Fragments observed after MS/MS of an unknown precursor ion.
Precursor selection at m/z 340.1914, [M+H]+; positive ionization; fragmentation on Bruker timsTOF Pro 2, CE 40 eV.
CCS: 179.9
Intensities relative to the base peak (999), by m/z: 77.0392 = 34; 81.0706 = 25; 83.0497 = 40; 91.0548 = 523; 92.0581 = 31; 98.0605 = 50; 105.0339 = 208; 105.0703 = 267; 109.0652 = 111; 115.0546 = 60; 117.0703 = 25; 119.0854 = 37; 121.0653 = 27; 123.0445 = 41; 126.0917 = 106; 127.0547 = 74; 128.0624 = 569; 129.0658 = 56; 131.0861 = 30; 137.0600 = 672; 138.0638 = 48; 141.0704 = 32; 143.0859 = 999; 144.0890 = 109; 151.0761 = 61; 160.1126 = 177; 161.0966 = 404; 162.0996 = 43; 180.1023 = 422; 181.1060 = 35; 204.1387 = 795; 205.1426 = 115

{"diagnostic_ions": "91.0548 = benzyl/tropylium", "formula": "C21H25NO3", "smiles": "COc1cccc2c1OCCN(C(=O)CCC(C)c1ccccc1)C2"}
